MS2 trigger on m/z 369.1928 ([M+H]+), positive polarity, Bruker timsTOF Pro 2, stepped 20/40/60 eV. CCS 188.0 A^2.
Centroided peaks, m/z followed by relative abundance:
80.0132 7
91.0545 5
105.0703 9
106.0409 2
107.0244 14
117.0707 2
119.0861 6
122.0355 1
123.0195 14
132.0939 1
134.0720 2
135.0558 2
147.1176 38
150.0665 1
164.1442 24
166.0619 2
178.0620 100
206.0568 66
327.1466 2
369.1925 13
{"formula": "C20H24N4O3", "name": "2-(5-cyano-3-ethyl-2,6-dioxo-1,2,3,6-tetrahydropyrimidin-1-yl)-N-{2-[4-(propan-2-yl)phenyl]ethyl}acetamide", "smiles": "n1(CC)cc(C#N)c(=O)n(CC(=O)NCCc2ccc(C(C)C)cc2)c1=O"}
